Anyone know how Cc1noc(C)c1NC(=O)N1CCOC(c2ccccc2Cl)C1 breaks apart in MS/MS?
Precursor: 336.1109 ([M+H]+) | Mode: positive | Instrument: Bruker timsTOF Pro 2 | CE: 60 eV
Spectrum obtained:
91.055	65	C7H7+
101.039	33	C8H5+
102.047	39	C8H6+
103.054	54	C8H7+
117.057	45	C8H7N+
118.065	78	C8H8N+
119.072	54
125.016	84	C7H6Cl+
130.065	100	C9H8N+
137.015	42	C8H6Cl+
143.073	38	C10H9N+
144.081	38	C10H10N+
